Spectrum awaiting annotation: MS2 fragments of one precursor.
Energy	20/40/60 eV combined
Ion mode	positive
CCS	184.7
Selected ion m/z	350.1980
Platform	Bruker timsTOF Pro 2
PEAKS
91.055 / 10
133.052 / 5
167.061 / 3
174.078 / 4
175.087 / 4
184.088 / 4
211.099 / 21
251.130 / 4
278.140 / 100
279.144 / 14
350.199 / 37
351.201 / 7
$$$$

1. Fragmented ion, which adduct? [M+H]+
2. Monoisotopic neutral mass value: 349.1903
3. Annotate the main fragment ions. 278.140 C16H16N5+; 211.099 C12H11N4+; 174.078 C8H8N5+; 133.052 C6H5N4+; 91.055 C7H7+
4. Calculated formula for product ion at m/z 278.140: C16H16N5+
5. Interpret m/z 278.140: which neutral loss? C4H8O
6. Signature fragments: 91.055 = benzyl/tropylium
7. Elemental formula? C20H23N5O
8. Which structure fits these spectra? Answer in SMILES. c1ccc(C2CN(c3nccn4c(C5CC5)nnc34)C(C)(C)CO2)cc1
